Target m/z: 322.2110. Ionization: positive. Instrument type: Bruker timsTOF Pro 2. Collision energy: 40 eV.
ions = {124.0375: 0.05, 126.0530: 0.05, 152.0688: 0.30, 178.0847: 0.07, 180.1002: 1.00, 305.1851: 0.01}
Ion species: [M+H]+
Neutral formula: C15H26F3N3O
Main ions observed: 180.1002 C8H13F3N+, 178.0847 C8H11F3N+, 152.0688 C6H9F3N+, 126.0530 C4H7F3N+, 124.0375 C4H5F3N+
Anyone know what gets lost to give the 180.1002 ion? C7H14N2O
Compound: 2-{[1-(3,3,3-trifluoropropyl)piperidin-4-yl]amino}cyclohexane-1-carboxamide
SMILES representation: NC(=O)C1CCCCC1NC1CCN(CCC(F)(F)F)CC1
